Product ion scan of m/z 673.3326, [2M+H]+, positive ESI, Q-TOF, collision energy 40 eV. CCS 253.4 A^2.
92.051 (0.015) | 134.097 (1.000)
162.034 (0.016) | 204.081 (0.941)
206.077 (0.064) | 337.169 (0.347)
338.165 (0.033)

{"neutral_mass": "336.1620", "formula": "C16H24N4O2S", "precursor_ion": "C32H49N8O4S2+", "name": "N-methyl-N-[2-methyl-1-(pyridin-3-yl)propyl]-1-(propan-2-yl)-1H-imidazole-4-sulfonamide", "smiles": "CC(C)C(c1cccnc1)N(C)S(=O)(=O)c1cn(C(C)C)cn1"}
